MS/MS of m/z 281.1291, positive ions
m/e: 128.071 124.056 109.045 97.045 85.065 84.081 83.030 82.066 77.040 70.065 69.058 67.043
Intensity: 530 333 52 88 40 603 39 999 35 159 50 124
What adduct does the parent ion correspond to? [M+H]+
What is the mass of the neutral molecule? 280.1223
Formula: C14H17FN2O3
Q: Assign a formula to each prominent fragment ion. 128.071 C6H10NO2+, 84.081 C5H10N+, 82.066 C5H8N+
Interpret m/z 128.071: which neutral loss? C8H8FNO
Substructure-indicative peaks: 109.045 = fluorobenzyl, 70.065 = pyrrolinium (proline/pyrrolidine immonium)
SMILES: COC(=O)N1CCCC1C(=O)Nc1ccc(F)cc1C
Which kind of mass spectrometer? Bruker timsTOF Pro 2
Collision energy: 60 eV
CCS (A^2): 162.9
